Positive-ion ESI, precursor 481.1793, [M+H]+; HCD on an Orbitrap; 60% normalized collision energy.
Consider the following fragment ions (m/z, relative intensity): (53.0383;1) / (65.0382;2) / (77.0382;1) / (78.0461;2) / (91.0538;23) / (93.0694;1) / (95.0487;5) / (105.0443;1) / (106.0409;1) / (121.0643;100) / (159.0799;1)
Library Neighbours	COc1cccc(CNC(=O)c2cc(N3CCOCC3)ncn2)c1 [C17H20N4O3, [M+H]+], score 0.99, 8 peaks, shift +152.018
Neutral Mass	480.1719
Candidate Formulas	C26H28N2O5S (+0.3 ppm), C15H24F3N10O3P (-0.5 ppm), C20H26F5N4O2P (+1.4 ppm), C17H29ClN6O8 (-3.2 ppm), C19H39ClFO4PS2 (+4.2 ppm); 160 CHNOPSFCl formulas within 5 ppm
Formula	C26H28N2O5S
Fragments	121.0643 C8H9O+, 95.0487 C6H7O+, 91.0538 C7H7+
Diagnostic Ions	91.0538 = benzyl/tropylium
Rdbe	14
Smiles	COc1cccc(CN(C(=O)c2cc(-c3ccc4c(c3)CCCC4)on2)C2CCS(=O)(=O)C2)c1
